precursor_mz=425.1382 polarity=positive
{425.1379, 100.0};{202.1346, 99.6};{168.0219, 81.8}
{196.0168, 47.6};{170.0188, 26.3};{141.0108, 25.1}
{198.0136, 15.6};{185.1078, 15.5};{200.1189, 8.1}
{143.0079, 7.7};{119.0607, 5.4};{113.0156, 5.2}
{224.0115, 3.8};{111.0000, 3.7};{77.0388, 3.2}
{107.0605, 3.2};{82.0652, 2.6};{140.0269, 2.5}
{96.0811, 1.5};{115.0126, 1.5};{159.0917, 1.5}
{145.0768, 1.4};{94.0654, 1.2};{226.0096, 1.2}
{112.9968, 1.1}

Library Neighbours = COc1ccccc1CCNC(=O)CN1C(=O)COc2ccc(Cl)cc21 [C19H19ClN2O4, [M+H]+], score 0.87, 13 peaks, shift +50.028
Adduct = [M+H]+
Neutral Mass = 424.1302
Formula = C22H21ClN4O3
Diagnostic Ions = 77.0388 = phenyl
Smiles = C1CC(c2nc3ccccc3[nH]2)CCN1C(=O)CN1C(=O)COc2ccc(Cl)cc21
Name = 4-{2-[4-(1H-1,3-benzodiazol-2-yl)piperidin-1-yl]-2-oxoethyl}-6-chloro-3,4-dihydro-2H-1,4-benzoxazin-3-one
Instrument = Bruker timsTOF Pro 2
Collision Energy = 20/40/60 eV combined
Ccs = 200.4
